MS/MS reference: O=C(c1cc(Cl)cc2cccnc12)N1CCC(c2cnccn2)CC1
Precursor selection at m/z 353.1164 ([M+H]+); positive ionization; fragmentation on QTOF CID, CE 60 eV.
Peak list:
m/z = 126.0341 | i = 10 | label = C9H4N+
m/z = 127.0419 | i = 25 | label = C9H5N+
m/z = 135.0000 | i = 2
m/z = 154.0403 | i = 4
m/z = 162.0108 | i = 100 | label = C9H5ClN+
m/z = 190.0057 | i = 32 | label = C10H5ClNO+
